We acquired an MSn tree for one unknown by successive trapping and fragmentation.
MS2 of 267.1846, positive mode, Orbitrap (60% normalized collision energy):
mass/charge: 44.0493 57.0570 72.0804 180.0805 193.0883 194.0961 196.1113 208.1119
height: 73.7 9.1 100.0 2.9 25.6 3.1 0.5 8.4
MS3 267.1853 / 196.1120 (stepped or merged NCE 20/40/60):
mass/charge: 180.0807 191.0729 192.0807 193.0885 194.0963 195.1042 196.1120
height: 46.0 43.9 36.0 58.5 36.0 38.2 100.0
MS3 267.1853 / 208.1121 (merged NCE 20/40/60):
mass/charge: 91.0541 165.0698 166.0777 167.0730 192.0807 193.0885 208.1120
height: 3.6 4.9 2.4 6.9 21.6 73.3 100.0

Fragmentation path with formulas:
C18H23N2+, minus C4H9N gives C14H14N+
C18H23N2+, minus C3H9N gives C15H14N+
So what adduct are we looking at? [M+H]+. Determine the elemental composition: C18H22N2. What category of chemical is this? Benzazepines / Dibenzazepines. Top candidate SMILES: CNCCCN1c2ccccc2CCc2ccccc21. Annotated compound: desipramine.
